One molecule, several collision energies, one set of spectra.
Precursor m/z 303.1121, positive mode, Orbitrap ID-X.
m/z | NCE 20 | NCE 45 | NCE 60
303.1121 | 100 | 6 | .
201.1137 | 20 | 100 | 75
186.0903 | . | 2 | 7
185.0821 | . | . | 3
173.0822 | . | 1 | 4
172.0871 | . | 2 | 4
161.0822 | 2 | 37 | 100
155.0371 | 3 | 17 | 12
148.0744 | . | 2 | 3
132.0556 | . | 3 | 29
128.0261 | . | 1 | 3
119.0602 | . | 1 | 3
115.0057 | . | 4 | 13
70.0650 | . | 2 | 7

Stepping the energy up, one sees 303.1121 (C14H16ClN6+) lose its lead to 161.0822 (C8H9N4+).
{"adduct": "[M+H]+", "formula": "C14H15ClN6", "smiles": "Cn1ccc2c(N3CC(Cn4cc(Cl)cn4)C3)ncnc21"}
